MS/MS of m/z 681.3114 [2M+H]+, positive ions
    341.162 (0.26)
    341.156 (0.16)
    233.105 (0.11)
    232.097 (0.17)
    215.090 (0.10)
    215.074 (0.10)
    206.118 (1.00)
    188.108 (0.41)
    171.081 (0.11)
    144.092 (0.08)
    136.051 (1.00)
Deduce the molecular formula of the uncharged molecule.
C18H20N4O3
Identify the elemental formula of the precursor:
C36H41N8O6+
Product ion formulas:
341.162 C18H21N4O3+; 232.097 C13H14NO3+; 206.118 C12H16NO2+; 188.108 C12H14NO+; 171.081 C12H11O+; 144.092 C11H12+; 136.051 C6H6N3O+
Substructures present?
carboxylic acid, urea, benzene ring, piperidine
What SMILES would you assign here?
Cc1nnccc1NC(=O)N1CCC(c2ccccc2C(=O)O)CC1
Instrument:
Bruker timsTOF Pro 2
Energy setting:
60 eV
Collision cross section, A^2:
289.5
